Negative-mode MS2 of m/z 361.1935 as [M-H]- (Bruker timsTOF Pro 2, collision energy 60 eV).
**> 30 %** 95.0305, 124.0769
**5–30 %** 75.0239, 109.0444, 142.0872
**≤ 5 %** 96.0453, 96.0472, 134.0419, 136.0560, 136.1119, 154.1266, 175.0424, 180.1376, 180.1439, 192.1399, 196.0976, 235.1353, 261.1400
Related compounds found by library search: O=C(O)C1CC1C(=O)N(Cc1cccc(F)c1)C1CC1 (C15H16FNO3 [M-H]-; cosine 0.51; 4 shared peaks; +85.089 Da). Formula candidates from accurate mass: C20H27FN2O3 (+0.6 ppm), C18H29F3N2S (+1.2 ppm), C20H27F5 (-6.9 ppm); 40 CHNOPSFCl formulas within 10 ppm. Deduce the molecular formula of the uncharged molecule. C20H27FN2O3. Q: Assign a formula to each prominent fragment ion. 124.0769 C7H10NO-; 95.0305 C6H4F-; 75.0239 C6H3-. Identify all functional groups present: carboxylic acid; amide; tertiary amine; benzene ring; piperidine; aryl fluoride. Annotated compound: 4-{1-[(3-fluorophenyl)methyl]piperidine-3-amido}cyclohexane-1-carboxylic acid. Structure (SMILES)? O=C(O)C1CCC(NC(=O)C2CCCN(Cc3cccc(F)c3)C2)CC1.
